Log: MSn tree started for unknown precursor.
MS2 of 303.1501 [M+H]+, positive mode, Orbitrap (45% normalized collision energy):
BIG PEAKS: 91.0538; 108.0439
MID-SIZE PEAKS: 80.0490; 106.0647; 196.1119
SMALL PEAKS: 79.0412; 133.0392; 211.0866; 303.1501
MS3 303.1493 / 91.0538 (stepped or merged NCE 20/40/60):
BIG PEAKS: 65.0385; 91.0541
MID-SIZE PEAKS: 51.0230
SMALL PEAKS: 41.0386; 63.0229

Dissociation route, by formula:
C20H19N2O+, minus C13H12N2O gives C7H7+
Which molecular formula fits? C20H18N2O
Inferred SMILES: O=C(c1cccnc1)N(Cc1ccccc1)Cc1ccccc1
